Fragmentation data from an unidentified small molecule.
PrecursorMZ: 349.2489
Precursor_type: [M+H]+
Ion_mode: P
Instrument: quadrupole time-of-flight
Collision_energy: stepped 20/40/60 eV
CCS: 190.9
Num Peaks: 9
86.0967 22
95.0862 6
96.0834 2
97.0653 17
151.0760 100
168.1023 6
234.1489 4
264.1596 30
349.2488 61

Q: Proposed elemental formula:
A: C20H32N2O3
Q: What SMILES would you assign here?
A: CCc1cc(C(=O)NCC2(N3CCCCC3)CCOCC2)oc1CC
Q: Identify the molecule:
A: 4,5-diethyl-N-{[4-(piperidin-1-yl)oxan-4-yl]methyl}furan-2-carboxamide
